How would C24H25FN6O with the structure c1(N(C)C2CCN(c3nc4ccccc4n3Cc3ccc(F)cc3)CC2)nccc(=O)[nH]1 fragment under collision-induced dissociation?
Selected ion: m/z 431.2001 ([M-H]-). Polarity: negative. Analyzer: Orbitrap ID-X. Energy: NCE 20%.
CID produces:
m/z 124.0510 height 125 assignment C5H6N3O-; m/z 178.0978 height 51 assignment C9H12N3O-; m/z 190.0978 height 41 assignment C10H12N3O-; m/z 240.0931 height 45 assignment C14H11FN3-; m/z 431.1982 height 999 assignment C24H24FN6O-
